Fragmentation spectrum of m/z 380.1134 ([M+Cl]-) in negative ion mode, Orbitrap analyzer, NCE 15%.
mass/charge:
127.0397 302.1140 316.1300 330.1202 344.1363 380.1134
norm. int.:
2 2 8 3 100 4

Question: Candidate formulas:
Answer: C16H25ClFN3S (-0.5 ppm), C16H19N5O4 (+0.9 ppm), C18H26Cl2FN (+4.0 ppm), C14H24FN5S2 (-5.0 ppm); 29 CHNOPSFCl formulas within 5 ppm
Question: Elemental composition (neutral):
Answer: C16H19N5O4
Question: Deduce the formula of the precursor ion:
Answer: C16H19ClN5O4-
Question: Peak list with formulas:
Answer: 344.1363 C16H18N5O4-; 330.1202 C15H16N5O4-
Question: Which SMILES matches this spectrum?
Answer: c1c(C(=O)NC2CCC(C(=O)O)CC2)ccc(OC)c1-n1cnnn1
